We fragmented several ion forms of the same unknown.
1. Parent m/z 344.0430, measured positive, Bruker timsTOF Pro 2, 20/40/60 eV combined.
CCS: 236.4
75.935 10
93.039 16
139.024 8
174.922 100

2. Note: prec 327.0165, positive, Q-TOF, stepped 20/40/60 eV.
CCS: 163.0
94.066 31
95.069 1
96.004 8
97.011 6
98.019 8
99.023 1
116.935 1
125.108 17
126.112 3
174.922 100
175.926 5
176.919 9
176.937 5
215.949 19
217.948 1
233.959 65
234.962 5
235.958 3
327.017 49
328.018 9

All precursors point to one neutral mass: 326.0092 from 344.0430 as [M+NH4]+; 326.0092 from 327.0165 as [M+H]+.
Elemental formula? C13H15BrN2OS
Key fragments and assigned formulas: from the [M+H]+ precursor, 233.959 C7H9BrNOS+, 215.949 C7H7BrNS+, 174.922 C5H4BrS+, 125.108 C7H13N2+, 94.066 C6H8N+
Exam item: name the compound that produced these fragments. 2-(4-bromothiophen-3-yl)-N-(2-cyanocyclopentyl)-N-methylacetamide
What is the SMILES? CN(C(=O)Cc1cscc1Br)C1CCCC1C#N
